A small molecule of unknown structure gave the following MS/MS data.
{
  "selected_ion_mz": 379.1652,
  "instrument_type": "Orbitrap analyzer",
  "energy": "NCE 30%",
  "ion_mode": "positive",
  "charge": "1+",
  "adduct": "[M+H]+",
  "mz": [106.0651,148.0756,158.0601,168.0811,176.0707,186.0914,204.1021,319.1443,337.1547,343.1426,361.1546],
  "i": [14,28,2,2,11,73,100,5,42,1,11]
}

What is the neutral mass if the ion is [M+H]+? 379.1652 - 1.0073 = 378.1579 Da.
Considering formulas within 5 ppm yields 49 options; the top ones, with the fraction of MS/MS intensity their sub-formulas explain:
C22H22N2O4 -0.1 ppm, 100%
C15H22N8O2S -1.9 ppm, 100%
C17H23ClN6O2 +2.2 ppm, 100%
C16H23N6O3P +2.6 ppm, 100%
C15H19FN8O3 +4.0 ppm, 96%
Tied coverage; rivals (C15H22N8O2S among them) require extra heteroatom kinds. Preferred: C22H22N2O4, -0.1 ppm, RDBE 13.
Reading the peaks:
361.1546 C22H21N2O3+, loss of water (H2O)
337.1547 C20H21N2O3+, loss of ketene (C2H2O)
319.1443 C20H19N2O2+, loss of C2H4O2
204.1021 C12H14NO2+, loss of C10H9NO2
186.0914 C12H12NO+, loss of C10H11NO3
176.0707 C10H10NO2+, loss of C12H13NO2
148.0756 C9H10NO+, loss of C13H13NO3
106.0651 C7H8N+, loss of C15H15NO4
Possible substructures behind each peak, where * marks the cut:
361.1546 *C(=O)c1ccccc1C1(*)CCCN(C(=O)Cc2ccc(NC(C)=O)cc2)C1
337.1547 *Nc1ccc(CC(=O)N2CCCC3(C2)OC(=O)c2ccccc23)cc1
204.1021 *N1CCCC2(C1)OC(=O)c1ccccc12
176.0707 *C(=O)Cc1ccc(NC(C)=O)cc1
Our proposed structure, CC(=O)Nc1ccc(CC(=O)N2CCCC3(C2)OC(=O)c2ccccc23)cc1, matches the formula C22H22N2O4.
